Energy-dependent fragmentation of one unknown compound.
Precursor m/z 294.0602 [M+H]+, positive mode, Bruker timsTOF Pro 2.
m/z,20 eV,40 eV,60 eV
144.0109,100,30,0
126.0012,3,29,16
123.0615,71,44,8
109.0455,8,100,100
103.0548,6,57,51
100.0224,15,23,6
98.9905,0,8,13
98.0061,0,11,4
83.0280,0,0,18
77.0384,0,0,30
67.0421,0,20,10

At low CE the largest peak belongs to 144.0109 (C5H6NO2S+); by high CE, 109.0455 (C7H6F+) is largest.
1. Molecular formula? C14H12FNO3S
2. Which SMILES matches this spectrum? Fc1ccc(CCC(=O)Nc2cc(C(=O)O)cs2)cc1
